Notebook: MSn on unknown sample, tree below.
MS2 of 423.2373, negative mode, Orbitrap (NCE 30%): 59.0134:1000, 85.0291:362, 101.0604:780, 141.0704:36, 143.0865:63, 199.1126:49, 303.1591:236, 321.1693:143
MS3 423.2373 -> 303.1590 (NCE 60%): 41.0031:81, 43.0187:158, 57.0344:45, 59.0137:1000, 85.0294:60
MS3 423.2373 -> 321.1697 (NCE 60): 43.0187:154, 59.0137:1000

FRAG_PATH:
C23H35O7- -(C5H12O3)-> C18H23O4-
C23H35O7- -(C5H10O2)-> C18H25O5-
Ionized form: [M-H]-
Elemental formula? C23H36O7
Suggested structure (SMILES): CCC(C)C(=O)OC1CC(O)C=C2C=CC(C)C(CCC(O)CC(O)CC(=O)O)C21
Which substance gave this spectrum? pravastatin
